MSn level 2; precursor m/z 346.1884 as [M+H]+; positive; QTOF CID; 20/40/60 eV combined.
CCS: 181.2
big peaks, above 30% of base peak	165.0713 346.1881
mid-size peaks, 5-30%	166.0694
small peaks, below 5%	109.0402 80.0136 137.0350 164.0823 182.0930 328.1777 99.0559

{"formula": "C17H23N5O3", "precursor_ion": "C17H24N5O3+", "smiles": "Cc1nnc(CC2CCC(NC(=O)c3nn4c(c3C)OCCC4)C2)o1"}
